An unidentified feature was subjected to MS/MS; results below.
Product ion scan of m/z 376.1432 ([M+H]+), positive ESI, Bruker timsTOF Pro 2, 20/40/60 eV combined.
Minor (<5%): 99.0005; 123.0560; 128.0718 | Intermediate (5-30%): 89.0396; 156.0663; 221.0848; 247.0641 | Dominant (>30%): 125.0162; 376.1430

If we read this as [M+H]+, the neutral should be 376.1432 - 1.0073 = 375.1359 Da.
Of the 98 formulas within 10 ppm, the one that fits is C19H22ClN3O3 (+2.5 ppm, RDBE 10).
The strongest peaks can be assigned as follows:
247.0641 C13H12ClN2O+, loss of C6H11NO2
221.0848 C12H14ClN2+, loss of C7H9NO3
156.0663 C7H10NO3+, loss of C12H13ClN2
128.0718 C6H10NO2+, loss of C13H13ClN2O
125.0162 C7H6Cl+, loss of C12H17N3O3; chlorobenzyl
89.0396 C7H5+, loss of C12H18ClN3O3
Compound: Cc1nn(Cc2ccccc2Cl)c(C)c1C(=O)N1CCC(C(=O)O)CC1; Formula: C19H22ClN3O3
